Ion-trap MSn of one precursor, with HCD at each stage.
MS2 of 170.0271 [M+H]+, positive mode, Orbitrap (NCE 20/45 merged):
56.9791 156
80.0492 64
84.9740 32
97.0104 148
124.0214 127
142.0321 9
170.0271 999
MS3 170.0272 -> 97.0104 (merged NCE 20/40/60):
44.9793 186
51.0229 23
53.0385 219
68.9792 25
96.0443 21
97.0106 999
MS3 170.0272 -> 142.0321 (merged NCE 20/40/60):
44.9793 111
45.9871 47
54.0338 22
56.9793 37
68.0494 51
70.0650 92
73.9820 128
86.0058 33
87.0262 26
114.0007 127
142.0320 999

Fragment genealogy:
C7H8NO2S+ -(CO)-> C6H8NOS+
What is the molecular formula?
C7H7NO2S
In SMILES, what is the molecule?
O=C(O)c1csc(C2CC2)n1
